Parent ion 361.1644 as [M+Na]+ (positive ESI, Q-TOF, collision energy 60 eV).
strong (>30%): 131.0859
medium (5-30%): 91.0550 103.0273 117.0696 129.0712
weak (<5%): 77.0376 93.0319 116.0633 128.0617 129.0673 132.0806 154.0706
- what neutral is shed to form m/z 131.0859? C9H11N4NaO2
- Diagnostic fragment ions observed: 91.0550 = benzyl/tropylium
- Which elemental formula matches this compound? C19H22N4O2
- SMILES: CC(C)c1ccc2c(c1)C(NC(=O)c1nccnc1C(N)=O)CCC2
- Title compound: N2-[(1R)-7-(propan-2-yl)-1,2,3,4-tetrahydronaphthalen-1-yl]pyrazine-2,3-dicarboxamide
